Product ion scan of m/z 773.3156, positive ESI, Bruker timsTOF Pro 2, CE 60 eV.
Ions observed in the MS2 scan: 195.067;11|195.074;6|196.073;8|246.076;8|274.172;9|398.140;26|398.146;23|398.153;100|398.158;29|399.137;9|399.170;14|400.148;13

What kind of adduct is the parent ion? [2M+Na]+
Determine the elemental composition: C19H25N3O3S
Assigned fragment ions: 196.073 C11H11NNaO+
Structure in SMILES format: Cc1ccc(-c2cc(CN3CCCN(S(=O)(=O)C4CC4)CC3)on2)cc1
Q: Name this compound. 1-(cyclopropanesulfonyl)-4-{[3-(4-methylphenyl)-1,2-oxazol-5-yl]methyl}-1,4-diazepane
